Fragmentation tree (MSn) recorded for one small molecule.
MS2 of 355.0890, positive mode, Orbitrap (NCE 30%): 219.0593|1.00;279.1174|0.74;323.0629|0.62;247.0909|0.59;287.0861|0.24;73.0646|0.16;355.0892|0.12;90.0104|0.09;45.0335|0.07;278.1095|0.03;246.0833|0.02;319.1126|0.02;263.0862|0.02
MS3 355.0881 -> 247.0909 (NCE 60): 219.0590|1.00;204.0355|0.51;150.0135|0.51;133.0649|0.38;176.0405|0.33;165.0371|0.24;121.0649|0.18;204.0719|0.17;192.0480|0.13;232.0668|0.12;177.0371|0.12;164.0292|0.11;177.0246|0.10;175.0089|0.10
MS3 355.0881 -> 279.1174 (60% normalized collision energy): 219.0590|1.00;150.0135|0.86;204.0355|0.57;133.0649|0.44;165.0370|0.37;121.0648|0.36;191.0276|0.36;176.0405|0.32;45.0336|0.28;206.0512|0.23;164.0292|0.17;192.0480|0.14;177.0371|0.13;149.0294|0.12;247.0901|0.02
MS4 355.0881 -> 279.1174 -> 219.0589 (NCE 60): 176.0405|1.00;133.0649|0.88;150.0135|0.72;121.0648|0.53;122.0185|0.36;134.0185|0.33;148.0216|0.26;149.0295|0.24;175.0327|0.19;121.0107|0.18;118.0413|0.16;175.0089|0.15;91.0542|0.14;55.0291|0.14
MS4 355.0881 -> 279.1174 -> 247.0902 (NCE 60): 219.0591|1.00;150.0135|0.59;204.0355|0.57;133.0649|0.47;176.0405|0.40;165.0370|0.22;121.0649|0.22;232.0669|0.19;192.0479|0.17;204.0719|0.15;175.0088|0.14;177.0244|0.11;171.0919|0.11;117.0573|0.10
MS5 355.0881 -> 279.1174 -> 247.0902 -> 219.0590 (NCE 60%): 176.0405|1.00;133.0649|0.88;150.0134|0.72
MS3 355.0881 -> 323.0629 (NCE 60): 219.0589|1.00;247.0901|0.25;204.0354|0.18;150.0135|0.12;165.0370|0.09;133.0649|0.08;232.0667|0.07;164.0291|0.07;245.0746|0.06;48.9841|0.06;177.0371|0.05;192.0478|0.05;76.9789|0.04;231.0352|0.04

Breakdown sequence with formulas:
C16H20ClN2O3S+ -(C3H5ClO2)-> C13H15N2OS+
C16H20ClN2O3S+ -(C2HClO)-> C14H19N2O2S+ -(C3H8O)-> C11H11N2OS+
C16H20ClN2O3S+ -(C2HClO)-> C14H19N2O2S+ -(CH4O)-> C13H15N2OS+ -(C2H4)-> C11H11N2OS+
C16H20ClN2O3S+ -(CH4O)-> C15H16ClN2O2S+
ADDUCT	[M+H]+
FORMULA	C16H19ClN2O3S
SMILES	COCCCN(C(=O)CCl)c1nc(-c2ccc(OC)cc2)cs1
